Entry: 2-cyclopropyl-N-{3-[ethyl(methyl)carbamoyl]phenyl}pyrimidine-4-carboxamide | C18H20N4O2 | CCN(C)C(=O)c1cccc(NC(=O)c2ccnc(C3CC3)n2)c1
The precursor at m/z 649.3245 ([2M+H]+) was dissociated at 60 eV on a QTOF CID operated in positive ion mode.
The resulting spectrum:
119.061 : 92,
205.098 : 29,
266.093 : 999,
307.155 : 199,
325.167 : 258
